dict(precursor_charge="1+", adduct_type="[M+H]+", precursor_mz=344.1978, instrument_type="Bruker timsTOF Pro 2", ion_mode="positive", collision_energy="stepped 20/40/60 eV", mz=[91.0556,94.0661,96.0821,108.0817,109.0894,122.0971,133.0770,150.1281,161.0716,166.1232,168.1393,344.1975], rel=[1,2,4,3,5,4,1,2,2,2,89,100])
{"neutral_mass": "343.1896", "precursor_ion": "C19H26N3O3+", "fragments": "168.1393 C10H18NO+; 122.0971 C8H12N+; 109.0894 C7H11N+; 108.0817 C7H10N+; 96.0821 C6H10N+", "formula": "C19H25N3O3", "rdbe": "9", "groups": "amide; lactam; tertiary amine; benzene ring; piperidine", "smiles": "O=C1CN(C(=O)CN2CCC(C3CCCO3)CC2)c2ccccc2N1"}
